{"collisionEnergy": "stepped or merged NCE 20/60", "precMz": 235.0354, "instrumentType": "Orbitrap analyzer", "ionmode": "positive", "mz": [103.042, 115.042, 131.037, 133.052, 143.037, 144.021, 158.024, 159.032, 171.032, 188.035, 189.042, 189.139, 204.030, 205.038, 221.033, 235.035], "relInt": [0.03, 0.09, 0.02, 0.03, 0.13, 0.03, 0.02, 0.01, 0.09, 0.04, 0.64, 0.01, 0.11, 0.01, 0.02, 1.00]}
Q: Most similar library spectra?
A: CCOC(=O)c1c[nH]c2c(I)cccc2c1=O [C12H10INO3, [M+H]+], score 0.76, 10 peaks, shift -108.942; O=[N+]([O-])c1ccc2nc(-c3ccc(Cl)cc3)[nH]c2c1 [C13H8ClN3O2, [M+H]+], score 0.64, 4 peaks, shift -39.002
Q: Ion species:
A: [M+H]+
Q: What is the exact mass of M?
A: 234.0277
Q: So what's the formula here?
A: C10H6N2O5
Q: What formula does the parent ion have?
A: C10H7N2O5+
Q: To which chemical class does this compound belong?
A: Organoheterocyclic compounds > Quinolines and derivatives > Quinoline carboxylic acids
Q: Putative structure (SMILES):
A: c1ccc2c(=O)c(C(=O)O)c[nH]c2c1[N+](=O)[O-]
